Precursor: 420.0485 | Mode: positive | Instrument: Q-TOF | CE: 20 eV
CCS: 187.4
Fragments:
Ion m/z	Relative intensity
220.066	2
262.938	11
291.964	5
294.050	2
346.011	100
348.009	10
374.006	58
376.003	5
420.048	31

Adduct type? [M+H]+
Report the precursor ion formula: C16H23BrNO5S+
Propose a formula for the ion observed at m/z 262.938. C8H8BrO3S+
Which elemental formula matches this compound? C16H22BrNO5S
Structure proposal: CCOC(=O)C1CCCN(S(=O)(=O)c2ccc(Br)c(OCC)c2)C1
Chemical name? ethyl 1-(4-bromo-3-ethoxybenzenesulfonyl)piperidine-3-carboxylate
